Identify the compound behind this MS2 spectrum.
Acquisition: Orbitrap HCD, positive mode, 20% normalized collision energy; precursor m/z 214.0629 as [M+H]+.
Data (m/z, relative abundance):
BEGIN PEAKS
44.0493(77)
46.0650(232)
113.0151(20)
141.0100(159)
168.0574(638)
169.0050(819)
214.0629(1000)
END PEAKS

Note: [M+H]+ assumed; M = 214.0629 - 1.0073 = 213.0556 Da.
7 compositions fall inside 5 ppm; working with C10H12ClNO2 (-0.2 ppm; RDBE 5).
Fragment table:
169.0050 C8H6ClO2+, loss of dimethylamine or ethylamine (C2H7N)
168.0574 C9H11ClN+, loss of formic acid (or H2O + CO) (CH2O2)
141.0100 C7H6ClO+, loss of C3H7NO
46.0650 C2H8N+, loss of C8H5ClO2
44.0493 C2H6N+, loss of C8H7ClO2
Confirmed: CN(C)C(C(=O)O)c1ccccc1Cl (C10H12ClNO2).
